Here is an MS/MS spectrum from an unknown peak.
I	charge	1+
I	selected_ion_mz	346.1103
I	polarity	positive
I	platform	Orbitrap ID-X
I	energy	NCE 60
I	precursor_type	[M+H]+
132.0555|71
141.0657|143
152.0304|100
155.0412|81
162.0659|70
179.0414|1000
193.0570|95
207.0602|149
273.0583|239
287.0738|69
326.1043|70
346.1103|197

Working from [M+H]+: M = 346.1103 - 1.0073 = 345.1030 Da.
My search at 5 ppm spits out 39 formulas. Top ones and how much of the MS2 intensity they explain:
C11H14ClF2N9 +0.4 ppm, 90%
C16H13F2N5O2 -2.1 ppm, 100%
C8H15ClF3N9O -2.9 ppm, 78%
C11H19N7O2S2 -3.3 ppm, 93%
C17H17FN3O2P -3.5 ppm, 91%
Alternative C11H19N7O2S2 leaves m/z 326.1043 unexplained; C16H13F2N5O2 annotates it as C16H13FN5O2+.
C16H13F2N5O2 accounts for the largest share of fragment intensity and is selected (-2.1 ppm, RDBE 12).
Proposed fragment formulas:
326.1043 C16H13FN5O2+, loss of hydrogen fluoride (FH)
141.0657 C6H9N2O2+, loss of C10H5F2N3
Interpreted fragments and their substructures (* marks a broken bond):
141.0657 *n1ncc(C(=O)OC)c1C
Match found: C16H13F2N5O2 / COC(=O)c1cnn(-c2cc(Nc3c(F)cccc3F)ncn2)c1C
Isomers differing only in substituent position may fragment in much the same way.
